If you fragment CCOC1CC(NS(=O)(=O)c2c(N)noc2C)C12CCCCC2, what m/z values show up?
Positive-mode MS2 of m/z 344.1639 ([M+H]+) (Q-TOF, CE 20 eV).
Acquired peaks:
mz,intensity,formula
121.1016,100,C9H13+
137.1195,31,C9H15N+
93.0707,18,C7H9+
178.0278,16,C4H8N3O3S+
139.1128,11,C9H15O+
79.0544,11,C6H7+
344.1615,10,C15H26N3O4S+
85.0649,5,C5H9O+
99.0549,4,C4H7N2O+
167.1447,4,
204.0443,4,
81.0696,3,C6H9+
136.1112,3,C9H14N+
298.1204,2,C13H20N3O3S+
94.0660,2,C6H8N+
270.1419,2,
Collision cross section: 272.3
